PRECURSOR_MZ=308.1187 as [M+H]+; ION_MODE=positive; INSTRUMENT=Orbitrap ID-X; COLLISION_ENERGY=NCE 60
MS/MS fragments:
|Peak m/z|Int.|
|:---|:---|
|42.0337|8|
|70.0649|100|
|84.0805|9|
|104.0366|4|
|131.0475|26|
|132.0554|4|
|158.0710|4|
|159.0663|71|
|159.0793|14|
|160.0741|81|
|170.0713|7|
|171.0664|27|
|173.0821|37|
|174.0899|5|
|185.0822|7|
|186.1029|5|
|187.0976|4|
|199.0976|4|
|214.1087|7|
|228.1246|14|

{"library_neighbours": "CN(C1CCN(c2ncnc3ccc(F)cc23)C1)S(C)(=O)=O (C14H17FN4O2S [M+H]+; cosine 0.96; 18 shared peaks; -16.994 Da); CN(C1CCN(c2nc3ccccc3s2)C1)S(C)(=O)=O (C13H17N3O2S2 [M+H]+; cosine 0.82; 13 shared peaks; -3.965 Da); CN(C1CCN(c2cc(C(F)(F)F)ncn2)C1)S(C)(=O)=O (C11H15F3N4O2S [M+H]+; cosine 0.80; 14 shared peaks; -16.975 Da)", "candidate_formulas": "C13H14F5N3 (+2.1 ppm), C11H11F2N9 (+2.9 ppm), C13H17N5O2S (+3.7 ppm), C20H18ClN (-4.4 ppm), C9H17N5O7 (-4.5 ppm); 22 CHNOPSFCl formulas within 5 ppm", "formula": "C13H17N5O2S", "fragments": "173.0821 C9H9N4+, 171.0664 C9H7N4+, 160.0741 C8H8N4+, 159.0663 C8H7N4+, 70.0649 C4H8N+", "diagnostic_ions": "70.0649 = pyrrolinium (proline/pyrrolidine immonium)", "smiles": "c12ncccc1c(N1CCC(N(C)S(C)(=O)=O)C1)ncn2"}
